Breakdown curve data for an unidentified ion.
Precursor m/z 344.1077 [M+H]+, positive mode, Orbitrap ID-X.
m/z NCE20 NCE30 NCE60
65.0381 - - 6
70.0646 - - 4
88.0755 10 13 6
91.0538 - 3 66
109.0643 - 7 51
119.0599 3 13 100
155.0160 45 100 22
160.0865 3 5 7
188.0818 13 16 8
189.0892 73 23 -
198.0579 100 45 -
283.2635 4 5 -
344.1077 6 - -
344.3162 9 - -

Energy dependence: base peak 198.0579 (C9H12NO2S+) at low CE -> 119.0599 (C7H7N2+) at high CE.
fragments	198.0579 C9H12NO2S+; 189.0892 C10H11N3O+; 188.0818 C10H10N3O+; 155.0160 C7H7O2S+; 119.0599 C7H7N2+; 91.0538 C7H7+
formula	C17H17N3O3S
smiles	c1cccc(-c2noc(CN(C)S(=O)(=O)c3ccc(C)cc3)n2)c1
name	N,4-dimethyl-N-[(3-phenyl-1,2,4-oxadiazol-5-yl)methyl]benzenesulfonamide
